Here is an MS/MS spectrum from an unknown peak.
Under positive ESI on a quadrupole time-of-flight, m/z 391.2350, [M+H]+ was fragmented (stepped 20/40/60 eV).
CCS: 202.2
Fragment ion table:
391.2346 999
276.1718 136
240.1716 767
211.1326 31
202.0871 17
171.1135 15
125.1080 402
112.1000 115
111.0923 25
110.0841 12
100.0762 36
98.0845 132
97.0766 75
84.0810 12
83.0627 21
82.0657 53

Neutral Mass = 390.2267
Precursor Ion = C20H31N4O4+
Fragments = 276.1718 C15H22N3O2+, 240.1716 C12H22N3O2+, 125.1080 C7H13N2+, 112.1000 C6H12N2+, 98.0845 C5H10N2+
Diagnostic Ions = 100.0762 = methylene-morpholinium
Formula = C20H30N4O4
Rdbe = 8
Groups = amide, methoxy, tertiary amine, benzene ring, piperazine, morpholine
Smiles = COc1ccc(NC(=O)C(C)N2CCN(CC(=O)N3CCOCC3)CC2)cc1
